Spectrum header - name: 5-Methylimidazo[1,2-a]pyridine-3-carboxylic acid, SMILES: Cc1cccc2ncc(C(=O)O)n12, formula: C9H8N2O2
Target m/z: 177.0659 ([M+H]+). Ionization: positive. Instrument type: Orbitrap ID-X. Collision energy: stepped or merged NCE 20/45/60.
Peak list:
* 177.0659 -> 100 = C9H9N2O2+;
* 133.0759 -> 49 = C8H9N2+;
* 65.0384 -> 22;
* 92.0493 -> 18;
* 110.0599 -> 17;
* 132.0682 -> 8 = C8H8N2+;
* 131.0603 -> 3 = C8H7N2+;
* 104.0494 -> 3;
* 118.0525 -> 3 = C7H6N2+
